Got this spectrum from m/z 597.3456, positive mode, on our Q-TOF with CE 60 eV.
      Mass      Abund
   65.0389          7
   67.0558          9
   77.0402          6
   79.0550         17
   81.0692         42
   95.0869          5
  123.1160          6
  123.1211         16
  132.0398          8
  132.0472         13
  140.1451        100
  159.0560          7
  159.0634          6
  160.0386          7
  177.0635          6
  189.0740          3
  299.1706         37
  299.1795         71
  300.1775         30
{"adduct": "[2M+H]+", "formula": "C18H22N2O2", "diagnostic_ions": "77.0402 = phenyl", "groups": "amide; benzene ring", "smiles": "O=C(Cc1noc2ccccc12)NCCC1CC2CCC1C2"}
